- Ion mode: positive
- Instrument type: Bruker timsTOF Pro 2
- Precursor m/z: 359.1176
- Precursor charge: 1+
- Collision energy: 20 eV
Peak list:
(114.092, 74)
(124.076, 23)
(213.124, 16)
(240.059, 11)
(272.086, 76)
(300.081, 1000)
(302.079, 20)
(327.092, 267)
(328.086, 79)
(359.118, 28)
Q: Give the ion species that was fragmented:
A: [M+H]+
Q: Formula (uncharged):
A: C16H20ClFN2O4
Q: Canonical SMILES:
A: CNC(=O)C1(COC)CCCN1C(=O)COc1ccc(Cl)c(F)c1
